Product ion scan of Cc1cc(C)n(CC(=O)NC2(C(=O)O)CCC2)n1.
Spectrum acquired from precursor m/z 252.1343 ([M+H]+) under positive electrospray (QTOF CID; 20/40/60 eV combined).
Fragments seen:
strong (>30%): 206.129 [C11H16N3O+] 109.077 [C6H9N2+]
medium (5-30%): 252.135 [C12H18N3O3+] 82.066 [C5H8N+]
weak (<5%): 137.072 [C7H9N2O+] 79.056 234.124 [C12H16N3O2+] 155.082 80.051 [C5H6N+]
Collision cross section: 157.5
